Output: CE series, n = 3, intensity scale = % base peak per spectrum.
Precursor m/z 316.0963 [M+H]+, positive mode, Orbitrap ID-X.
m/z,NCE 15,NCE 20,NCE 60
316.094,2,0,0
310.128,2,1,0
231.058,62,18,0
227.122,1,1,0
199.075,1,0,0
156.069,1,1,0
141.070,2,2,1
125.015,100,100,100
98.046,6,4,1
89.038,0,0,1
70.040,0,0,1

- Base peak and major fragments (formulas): 231.058 C14H12ClO+; 125.015 C7H6Cl+
- Provide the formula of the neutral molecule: C15H14ClN5O
- Suggested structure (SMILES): Clc1ccc(COc2ccc(CNc3nn[nH]n3)cc2)cc1
